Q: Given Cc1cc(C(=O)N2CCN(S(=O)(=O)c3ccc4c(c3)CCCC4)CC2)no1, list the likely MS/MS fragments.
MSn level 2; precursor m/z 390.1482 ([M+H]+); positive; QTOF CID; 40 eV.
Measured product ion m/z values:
large | 131.0861 [C10H11+]
medium | 91.0545 [C7H7+] 159.0926 129.0703 [C10H9+] 116.0625 [C9H8+] 152.0821 [C7H10N3O+] 195.0481 [C10H11O2S+]
small | 83.0605 [C4H7N2+] 84.0682 [C4H8N2+] 124.0873 [C6H10N3+] 194.0936 [C9H12N3O2+] 115.0547 [C9H7+] 163.0514 [C8H7N2O2+]
Collision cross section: 194.3
